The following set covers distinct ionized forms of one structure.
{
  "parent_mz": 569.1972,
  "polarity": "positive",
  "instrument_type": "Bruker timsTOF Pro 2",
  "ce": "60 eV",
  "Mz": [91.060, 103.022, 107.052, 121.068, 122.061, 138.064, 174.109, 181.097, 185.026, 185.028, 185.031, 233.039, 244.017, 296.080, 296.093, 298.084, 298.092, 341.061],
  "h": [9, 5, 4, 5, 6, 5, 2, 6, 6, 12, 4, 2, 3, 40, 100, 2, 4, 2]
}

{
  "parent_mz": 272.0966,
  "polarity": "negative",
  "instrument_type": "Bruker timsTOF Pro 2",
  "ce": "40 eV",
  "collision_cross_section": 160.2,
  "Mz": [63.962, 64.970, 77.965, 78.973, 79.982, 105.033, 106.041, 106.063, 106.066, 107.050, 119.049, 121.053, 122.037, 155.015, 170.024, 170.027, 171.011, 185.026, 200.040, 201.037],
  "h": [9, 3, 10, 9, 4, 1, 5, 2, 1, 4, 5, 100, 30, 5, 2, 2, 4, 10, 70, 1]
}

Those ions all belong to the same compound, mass 273.1040 from 569.1972 as [2M+Na]+, 273.1039 from 272.0966 as [M-H]-.
formula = C12H19NO4S
fragments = from the [M-H]- precursor, 119.049 C8H7O-, 106.041 C7H6O-, 78.973 HNO2S-, 77.965 NO2S-, 63.962 O2S-
smiles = CCC(CO)NS(=O)(=O)c1cc(C)ccc1OC
